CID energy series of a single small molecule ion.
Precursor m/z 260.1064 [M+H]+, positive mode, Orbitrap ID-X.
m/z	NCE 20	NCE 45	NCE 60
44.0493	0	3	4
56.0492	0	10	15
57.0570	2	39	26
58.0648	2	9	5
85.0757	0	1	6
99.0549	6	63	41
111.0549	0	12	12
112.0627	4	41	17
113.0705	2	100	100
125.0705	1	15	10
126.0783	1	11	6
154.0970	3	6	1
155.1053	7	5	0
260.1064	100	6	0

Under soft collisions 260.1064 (C10H18N3O3S+) leads; under hard collisions 113.0705 (C5H9N2O+) leads.
- Major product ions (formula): 126.0783 C6H10N2O+, 125.0705 C6H9N2O+, 113.0705 C5H9N2O+, 112.0627 C5H8N2O+, 111.0549 C5H7N2O+, 99.0549 C4H7N2O+, 57.0570 C3H7N+, 56.0492 C3H6N+
- what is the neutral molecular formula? C10H17N3O3S
- Please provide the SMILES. CN1CC2CN(S(=O)(=O)C3CC3)CCN2C1=O
